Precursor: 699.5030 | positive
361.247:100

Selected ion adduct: [2M+Na]+
What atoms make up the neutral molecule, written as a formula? C19H34N2O3
State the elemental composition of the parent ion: C38H68N4NaO6+
For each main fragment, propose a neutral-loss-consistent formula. 361.247 C19H34N2NaO3+
Rings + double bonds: 4
Which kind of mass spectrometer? Bruker timsTOF Pro 2
Which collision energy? 60 eV
Collision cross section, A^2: 255.3
